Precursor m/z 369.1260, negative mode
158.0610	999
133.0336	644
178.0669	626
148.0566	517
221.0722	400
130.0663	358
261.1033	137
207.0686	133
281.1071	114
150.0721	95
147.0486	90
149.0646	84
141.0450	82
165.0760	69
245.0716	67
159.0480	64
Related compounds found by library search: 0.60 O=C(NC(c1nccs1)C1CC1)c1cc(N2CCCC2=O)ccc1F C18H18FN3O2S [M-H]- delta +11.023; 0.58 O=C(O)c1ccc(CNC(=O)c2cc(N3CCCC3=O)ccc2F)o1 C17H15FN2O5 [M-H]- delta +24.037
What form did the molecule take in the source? [M-H]-
Formula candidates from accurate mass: C11H21F2N6O4P (+0.8 ppm), C10H23ClF4N6S (+0.9 ppm), C20H19FN2O4 (+1.1 ppm); 108 CHNOPSFCl formulas within 10 ppm
Determine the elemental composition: C20H19FN2O4
The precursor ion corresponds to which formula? C20H18FN2O4-
How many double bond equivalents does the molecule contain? 12
Propose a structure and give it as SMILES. CN(Cc1ccc(C(=O)O)cc1)C(=O)c1cc(N2CCCC2=O)ccc1F
Instrument: Bruker timsTOF Pro 2
CE: 60 eV
Collision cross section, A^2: 181.6
